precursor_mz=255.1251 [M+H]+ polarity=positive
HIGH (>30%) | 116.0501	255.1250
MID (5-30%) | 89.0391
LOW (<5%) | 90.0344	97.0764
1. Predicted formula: C14H14N4O
2. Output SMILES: N#Cc1ccc(CNc2nnc(CC3CC3)o2)cc1
3. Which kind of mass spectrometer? Bruker timsTOF Pro 2
4. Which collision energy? stepped 20/40/60 eV
